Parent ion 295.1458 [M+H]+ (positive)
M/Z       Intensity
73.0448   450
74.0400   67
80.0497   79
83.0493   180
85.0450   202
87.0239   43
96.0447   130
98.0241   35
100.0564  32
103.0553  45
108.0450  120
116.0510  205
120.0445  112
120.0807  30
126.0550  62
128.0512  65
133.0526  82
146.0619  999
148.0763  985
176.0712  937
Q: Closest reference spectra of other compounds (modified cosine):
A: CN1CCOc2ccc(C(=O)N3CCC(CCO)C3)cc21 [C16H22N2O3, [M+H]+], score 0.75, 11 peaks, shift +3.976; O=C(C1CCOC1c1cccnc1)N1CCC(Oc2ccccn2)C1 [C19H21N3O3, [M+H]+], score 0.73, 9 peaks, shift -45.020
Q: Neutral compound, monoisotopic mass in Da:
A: 294.1380
Q: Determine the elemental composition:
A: C15H19FN2O3
Q: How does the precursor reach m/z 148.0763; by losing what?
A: C6H10FNO2
Q: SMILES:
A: CN1CCOc2ccc(C(=O)N3CCC(F)(CO)C3)cc21
Q: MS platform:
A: Bruker timsTOF Pro 2
Q: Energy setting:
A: 40 eV
Q: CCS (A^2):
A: 167.8
